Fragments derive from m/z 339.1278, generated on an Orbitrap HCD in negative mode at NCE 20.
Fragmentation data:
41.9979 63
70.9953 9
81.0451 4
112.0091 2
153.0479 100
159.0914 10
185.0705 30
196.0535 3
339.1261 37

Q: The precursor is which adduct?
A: [M-H]-
Q: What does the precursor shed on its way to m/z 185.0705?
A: C7H10N2S
Q: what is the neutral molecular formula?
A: C18H20N4OS
Q: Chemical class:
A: Indoles
Q: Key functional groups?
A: amide; benzene ring; indole; thiazole
Q: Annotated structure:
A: c1(CCNC(=O)c2sc(NC3CC3)nc2C)c[nH]c2ccccc12
